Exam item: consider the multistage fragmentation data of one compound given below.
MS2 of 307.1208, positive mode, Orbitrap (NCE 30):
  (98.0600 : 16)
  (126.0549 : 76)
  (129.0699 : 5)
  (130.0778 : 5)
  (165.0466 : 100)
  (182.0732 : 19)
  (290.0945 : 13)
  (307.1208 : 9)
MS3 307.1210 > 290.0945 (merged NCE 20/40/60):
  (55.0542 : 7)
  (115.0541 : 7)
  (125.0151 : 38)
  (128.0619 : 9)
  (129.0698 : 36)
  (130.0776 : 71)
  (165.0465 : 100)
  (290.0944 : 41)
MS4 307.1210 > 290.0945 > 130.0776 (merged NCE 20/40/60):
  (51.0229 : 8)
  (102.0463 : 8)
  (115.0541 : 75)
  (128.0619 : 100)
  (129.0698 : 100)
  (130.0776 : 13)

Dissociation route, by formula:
C16H20ClN2O2+ -(H3N)-> C16H17ClNO2+ -(C6H7ClNO2)-> C10H10+
Question: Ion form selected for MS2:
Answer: [M+H]+
Question: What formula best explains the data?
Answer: C16H19ClN2O2
Question: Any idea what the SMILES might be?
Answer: O=C1CC(C(=O)N2CCCC2c2ccc(Cl)cc2)CCN1
